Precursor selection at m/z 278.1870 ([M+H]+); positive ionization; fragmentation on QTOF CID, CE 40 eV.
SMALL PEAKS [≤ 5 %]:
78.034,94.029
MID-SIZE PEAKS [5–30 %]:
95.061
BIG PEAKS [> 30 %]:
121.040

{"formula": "C15H23N3O2", "smiles": "CC(C)(C)C1OCCC1CNC(=O)Nc1cccnc1"}
